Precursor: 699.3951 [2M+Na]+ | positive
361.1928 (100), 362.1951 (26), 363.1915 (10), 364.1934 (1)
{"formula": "C18H30N2O2S", "instrument": "Bruker timsTOF Pro 2", "collision_energy": "20/40/60 eV combined", "ccs": "259.5"}
